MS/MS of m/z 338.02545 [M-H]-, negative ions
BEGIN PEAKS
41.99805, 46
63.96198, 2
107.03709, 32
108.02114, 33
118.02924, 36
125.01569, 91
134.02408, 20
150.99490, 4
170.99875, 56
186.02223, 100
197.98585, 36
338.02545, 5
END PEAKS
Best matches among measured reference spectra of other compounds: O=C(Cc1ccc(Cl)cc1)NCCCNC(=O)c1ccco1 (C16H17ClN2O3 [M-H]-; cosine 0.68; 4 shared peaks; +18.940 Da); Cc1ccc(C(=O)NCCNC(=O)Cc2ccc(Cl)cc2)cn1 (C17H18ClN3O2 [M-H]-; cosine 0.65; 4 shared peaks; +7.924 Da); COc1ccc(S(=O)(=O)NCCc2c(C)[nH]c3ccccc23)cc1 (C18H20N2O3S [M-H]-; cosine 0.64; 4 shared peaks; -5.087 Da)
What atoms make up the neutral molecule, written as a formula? C15H14ClNO4S
Diagnostic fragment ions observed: 41.99805 = cyanate
Write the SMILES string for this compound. COc1ccc(S(=O)(=O)NC(=O)Cc2ccc(Cl)cc2)cc1
Instrument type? Orbitrap ID-X
Collision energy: 45% (normalized)
